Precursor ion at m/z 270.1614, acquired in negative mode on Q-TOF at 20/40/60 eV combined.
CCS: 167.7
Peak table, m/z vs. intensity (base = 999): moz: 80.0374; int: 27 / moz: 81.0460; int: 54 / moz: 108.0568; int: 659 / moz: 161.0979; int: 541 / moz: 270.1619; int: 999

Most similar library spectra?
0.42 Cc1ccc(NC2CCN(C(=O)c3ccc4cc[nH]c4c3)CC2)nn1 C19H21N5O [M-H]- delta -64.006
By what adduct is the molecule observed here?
[M-H]-
Chemical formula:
C16H21N3O
Rings/DBs:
8
Give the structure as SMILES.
c1ccc(C2(CNCc3ncc[nH]3)CCOCC2)cc1
